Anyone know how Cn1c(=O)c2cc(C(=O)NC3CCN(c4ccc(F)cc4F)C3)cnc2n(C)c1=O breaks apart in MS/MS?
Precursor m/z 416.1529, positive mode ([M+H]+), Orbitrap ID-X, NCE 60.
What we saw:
(105.0447, 3) (133.0397, 9) (140.0306, 9) (142.0463, 3) (161.0346, 56)
(162.0664, 5) (182.0777, 5) (190.0612, 20) (208.0720, 4) (218.0562, 100)
